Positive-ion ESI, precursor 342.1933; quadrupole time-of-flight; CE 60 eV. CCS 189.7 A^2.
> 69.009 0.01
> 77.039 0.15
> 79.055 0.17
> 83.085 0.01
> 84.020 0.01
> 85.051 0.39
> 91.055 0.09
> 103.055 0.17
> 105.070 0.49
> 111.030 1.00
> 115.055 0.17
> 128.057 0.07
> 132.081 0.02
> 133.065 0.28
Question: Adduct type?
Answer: [M+H]+
Question: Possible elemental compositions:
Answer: C18H23N5O2 (+2.5 ppm), C14H28FNO7 (+3.1 ppm), C16H22F3N5 (+9.7 ppm); 32 CHNOPSFCl formulas within 10 ppm
Question: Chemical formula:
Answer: C18H23N5O2
Question: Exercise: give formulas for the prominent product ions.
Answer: 111.030 C3H3N4O+; 105.070 C8H9+; 85.051 C2H5N4+
Question: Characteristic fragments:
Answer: 91.055 = benzyl/tropylium, 77.039 = phenyl
Question: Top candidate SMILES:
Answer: O=C(Nc1ncn(C2CCCCC2)n1)NC1c2ccccc2CC1O
Question: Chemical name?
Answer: 1-(1-cyclohexyl-1H-1,2,4-triazol-3-yl)-3-(2-hydroxy-2,3-dihydro-1H-inden-1-yl)urea
